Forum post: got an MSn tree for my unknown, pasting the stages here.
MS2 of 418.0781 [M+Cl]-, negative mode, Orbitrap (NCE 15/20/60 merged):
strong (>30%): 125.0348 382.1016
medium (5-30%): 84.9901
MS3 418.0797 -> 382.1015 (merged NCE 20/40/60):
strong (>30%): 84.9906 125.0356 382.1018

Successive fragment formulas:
C17H16ClF3N3O4- -(ClH)-> C17H15F3N3O4-
{"formula": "C17H16F3N3O4", "smiles": "COC(=O)c1cnn(CC(=O)NC2(c3ccc(OC(F)(F)F)cc3)CC2)c1"}
